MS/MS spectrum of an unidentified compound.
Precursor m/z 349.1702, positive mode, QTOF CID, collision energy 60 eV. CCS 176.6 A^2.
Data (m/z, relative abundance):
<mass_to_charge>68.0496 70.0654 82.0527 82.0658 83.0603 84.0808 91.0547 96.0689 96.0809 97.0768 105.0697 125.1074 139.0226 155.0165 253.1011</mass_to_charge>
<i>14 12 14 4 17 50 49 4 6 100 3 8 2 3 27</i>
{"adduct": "[M+H]+", "formula": "C17H24N4O2S", "smiles": "Cc1ccc(S(=O)(=O)N2CCN(CCCn3ccnc3)CC2)cc1"}
